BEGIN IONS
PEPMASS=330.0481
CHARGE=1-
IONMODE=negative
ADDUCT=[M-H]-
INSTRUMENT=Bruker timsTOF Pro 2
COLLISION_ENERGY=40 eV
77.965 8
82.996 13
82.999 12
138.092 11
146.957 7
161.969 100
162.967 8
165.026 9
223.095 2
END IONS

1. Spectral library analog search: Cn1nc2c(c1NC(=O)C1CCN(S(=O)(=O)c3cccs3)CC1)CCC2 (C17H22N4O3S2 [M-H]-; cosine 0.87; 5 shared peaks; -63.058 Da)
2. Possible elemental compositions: C13H17NO5S2 (+1.7 ppm), C15H19Cl2NOS (-3.2 ppm), C12H20Cl2FNO2S (-6.7 ppm), C9H16ClF5NO2P (+8.0 ppm), C9H15ClFN3O7 (-8.7 ppm); 86 CHNOPSFCl formulas within 10 ppm
3. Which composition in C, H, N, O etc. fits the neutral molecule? C13H17NO5S2
4. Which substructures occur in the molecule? carboxylic acid; alcohol; sulfonamide; piperidine; thiophene
5. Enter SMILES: O=C(O)c1cc(S(=O)(=O)N2CCC(C3(O)CC3)CC2)cs1
6. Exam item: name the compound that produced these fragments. 4-{[4-(1-hydroxycyclopropyl)piperidin-1-yl]sulfonyl}thiophene-2-carboxylic acid
